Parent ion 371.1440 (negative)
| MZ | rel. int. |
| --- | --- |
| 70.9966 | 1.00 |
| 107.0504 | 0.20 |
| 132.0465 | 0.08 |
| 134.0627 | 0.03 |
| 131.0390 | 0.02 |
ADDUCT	[M-H]-
CANDIDATE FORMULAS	C18H18F2N6O (+0.7 ppm), C20H24N2O3S (+1.4 ppm), C10H22F6N6S (-4.9 ppm), C16H26ClN4O2P (+8.3 ppm); 95 CHNOPSFCl formulas within 10 ppm
FORMULA	C20H24N2O3S
FRAGMENTS	132.0465 C8H6NO-; 107.0504 C7H7O-
GROUPS	amide, benzene ring, thiazole
SMILES	Cc1cccc2c1OCCC2NC(=O)c1sc(C2CCCOC2)nc1C
NAME	4-methyl-N-[(4R)-8-methyl-3,4-dihydro-2H-1-benzopyran-4-yl]-2-(oxan-3-yl)-1,3-thiazole-5-carboxamide
INSTRUMENT	Bruker timsTOF Pro 2
COLLISION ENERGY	60 eV
CCS	201.2
